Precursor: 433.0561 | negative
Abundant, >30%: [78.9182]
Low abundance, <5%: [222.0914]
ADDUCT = [M-H]-
NEUTRAL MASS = 434.0630
FORMULA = C23H19BrN2O2
FRAGMENTS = 78.9182 Br-
DIAGNOSTIC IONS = 78.9182 = bromide
SMILES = O=C(Nc1ccccc1Br)C1CC(=O)N(c2ccc3c4c(cccc24)CC3)C1
INSTRUMENT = Orbitrap ID-X
COLLISION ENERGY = NCE 60
